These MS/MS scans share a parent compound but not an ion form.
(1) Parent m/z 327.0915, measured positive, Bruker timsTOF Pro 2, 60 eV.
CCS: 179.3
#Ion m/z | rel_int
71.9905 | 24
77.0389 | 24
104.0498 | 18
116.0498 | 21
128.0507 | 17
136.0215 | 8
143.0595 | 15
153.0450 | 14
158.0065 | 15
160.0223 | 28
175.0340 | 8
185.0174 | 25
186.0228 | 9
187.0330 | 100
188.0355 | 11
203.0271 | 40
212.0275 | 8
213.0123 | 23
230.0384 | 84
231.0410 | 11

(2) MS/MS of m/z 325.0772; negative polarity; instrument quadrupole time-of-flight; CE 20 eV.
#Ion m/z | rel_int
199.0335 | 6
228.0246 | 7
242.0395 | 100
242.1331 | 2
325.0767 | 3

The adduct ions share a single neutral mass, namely 326.0842 from 327.0915 as [M+H]+; 326.0845 from 325.0772 as [M-H]-.
Formula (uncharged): C16H14N4O2S. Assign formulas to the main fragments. from the [M+H]+ precursor, 230.0384 C11H8N3OS+, 213.0123 C11H5N2OS+, 212.0275 C11H6N3S+, 77.0389 C6H5+. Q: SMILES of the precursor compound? C=CCNC(=O)Cn1cnc2c(-c3ccccc3)nsc2c1=O.
